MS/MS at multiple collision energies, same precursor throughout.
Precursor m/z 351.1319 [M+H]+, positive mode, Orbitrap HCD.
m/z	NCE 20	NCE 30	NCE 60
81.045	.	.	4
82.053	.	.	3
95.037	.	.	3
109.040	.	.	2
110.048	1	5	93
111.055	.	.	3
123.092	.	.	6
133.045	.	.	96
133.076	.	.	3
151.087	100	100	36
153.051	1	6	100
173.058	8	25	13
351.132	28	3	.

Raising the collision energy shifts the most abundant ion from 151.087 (C8H11N2O+) to 153.051 (C9H7F2+).
{"fragments": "173.058 C9H8F3+, 153.051 C9H7F2+, 151.087 C8H11N2O+, 133.045 C9H6F+, 110.048 C5H6N2O+", "formula": "C18H17F3N2O2", "smiles": "CC1CN(C(=O)C(C)c2ccccc2C(F)(F)F)c2cccnc2O1"}
